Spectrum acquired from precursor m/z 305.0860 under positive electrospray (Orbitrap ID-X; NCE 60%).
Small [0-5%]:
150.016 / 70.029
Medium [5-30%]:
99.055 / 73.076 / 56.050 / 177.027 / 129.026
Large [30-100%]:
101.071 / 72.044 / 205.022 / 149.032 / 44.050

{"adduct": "[M+H]+", "precursor_ion": "C11H12F3N4O3+", "fragments": "205.022 C7H4F3N2O2+, 149.032 C5H4F3N2+, 101.071 C4H9N2O+, 99.055 C4H7N2O+, 73.076 C3H9N2+, 72.044 C3H6NO+, 56.050 C3H6N+, 44.050 C2H6N+", "formula": "C11H11F3N4O3", "groups": "lactam; urea; pyridine; piperazine; trifluoromethyl", "smiles": "O=C1CN(C(=O)Nc2cc(C(F)(F)F)c[nH]c2=O)CCN1"}
